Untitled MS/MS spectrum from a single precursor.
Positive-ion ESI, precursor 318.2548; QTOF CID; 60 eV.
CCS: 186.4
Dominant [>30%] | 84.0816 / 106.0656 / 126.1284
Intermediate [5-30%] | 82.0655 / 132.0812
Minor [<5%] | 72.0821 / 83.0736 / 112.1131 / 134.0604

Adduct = [M+H]+
Neutral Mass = 317.2467
Precursor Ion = C19H32N3O+
Fragments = 126.1284 C8H16N+; 106.0656 C7H8N+; 84.0816 C5H10N+
Diagnostic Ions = 84.0816 = tetrahydropyridinium (piperidine type)
Formula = C19H31N3O
Rdbe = 6
Groups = amide, tertiary amine, aniline nitrogen, benzene ring, piperidine
Smiles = CC(C)NC(=O)Cc1ccc(NC2CCN(C(C)C)CC2)cc1
